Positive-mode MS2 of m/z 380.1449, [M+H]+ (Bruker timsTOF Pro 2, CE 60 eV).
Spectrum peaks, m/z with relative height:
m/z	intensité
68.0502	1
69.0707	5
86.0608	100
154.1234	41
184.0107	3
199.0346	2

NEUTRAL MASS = 379.1366
FORMULA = C18H22FN3O3S
SMILES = COc1cc(F)cc2sc(NC(=O)C3COCCN3C3CCCC3)nc12
